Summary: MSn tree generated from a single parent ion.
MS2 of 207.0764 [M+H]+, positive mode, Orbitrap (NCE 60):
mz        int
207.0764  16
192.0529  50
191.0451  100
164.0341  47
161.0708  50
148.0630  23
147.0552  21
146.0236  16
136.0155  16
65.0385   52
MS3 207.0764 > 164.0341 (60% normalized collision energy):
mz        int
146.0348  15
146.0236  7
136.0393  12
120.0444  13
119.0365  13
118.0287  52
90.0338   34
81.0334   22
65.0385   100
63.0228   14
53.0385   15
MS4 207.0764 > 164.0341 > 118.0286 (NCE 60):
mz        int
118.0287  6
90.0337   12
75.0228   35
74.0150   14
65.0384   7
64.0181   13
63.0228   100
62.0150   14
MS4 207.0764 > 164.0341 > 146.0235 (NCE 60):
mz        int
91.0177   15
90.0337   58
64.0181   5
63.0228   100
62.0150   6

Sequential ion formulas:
C10H11N2O3+ -(C2H5N)-> C8H6NO3+ -(CH2O2)-> C7H4NO+
C10H11N2O3+ -(C2H5N)-> C8H6NO3+ -(H2O)-> C8H4NO2+
Q: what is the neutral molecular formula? C10H10N2O3
Give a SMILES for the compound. CN(C)c1nc2cc(C(=O)O)ccc2o1
